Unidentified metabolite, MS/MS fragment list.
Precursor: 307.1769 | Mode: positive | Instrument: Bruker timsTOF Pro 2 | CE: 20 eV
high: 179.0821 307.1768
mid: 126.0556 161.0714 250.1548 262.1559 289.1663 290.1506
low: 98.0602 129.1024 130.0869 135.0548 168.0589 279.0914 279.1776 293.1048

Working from [M+H]+: M = 307.1769 - 1.0073 = 306.1696 Da.
Against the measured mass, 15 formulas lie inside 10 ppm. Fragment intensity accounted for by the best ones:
C15H22N4O3 +1.4 ppm, 92%
C12H23FN4O4 -2.3 ppm, 30%
C10H23ClN8O +4.2 ppm, 81%
C9H23N8O2P +4.8 ppm, 32%
Selected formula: C15H22N4O3 (error +1.4 ppm, RDBE 7).
Fragment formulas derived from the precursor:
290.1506 C15H20N3O3+, loss of ammonia (H3N)
289.1663 C15H21N4O2+, loss of water (H2O)
262.1559 C14H20N3O2+, loss of formamide (or NH3 + CO) (CH3NO)
250.1548 C13H20N3O2+, loss of C2H3NO
179.0821 C9H11N2O2+, loss of C6H12N2O
161.0714 C9H9N2O+, loss of C6H14N2O2
126.0556 C6H8NO2+, loss of C9H15N3O
Rough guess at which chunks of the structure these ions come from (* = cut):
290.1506 *C(=O)CN(CC(*)(C)C)C(=O)c1n[nH]c2c1CC(C)OC2C
289.1663 *C(C)Cc1c(C(=O)N2CC(=O)NC(C)(C)C2)n[nH]c1C(*)C
262.1559 *CN(CC(*)(C)C)C(=O)c1n[nH]c2c1CC(C)OC2C
250.1548 *N(CC(*)(C)C)C(=O)c1n[nH]c2c1CC(C)OC2C
Conclusion: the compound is CC1Cc2c(C(=O)N3CC(=O)NC(C)(C)C3)n[nH]c2C(C)O1, formula C15H22N4O3.
